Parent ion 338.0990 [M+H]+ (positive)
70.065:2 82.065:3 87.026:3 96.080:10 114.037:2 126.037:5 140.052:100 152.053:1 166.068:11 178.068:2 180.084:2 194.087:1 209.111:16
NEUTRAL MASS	337.0919
FORMULA	C15H19N3O2S2
PRECURSOR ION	C15H20N3O2S2+
SMILES	Cc1nc(C2CCCN(Cc3nc(C(=O)O)cs3)C2)sc1C
INSTRUMENT	Orbitrap ID-X
COLLISION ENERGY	NCE 60%
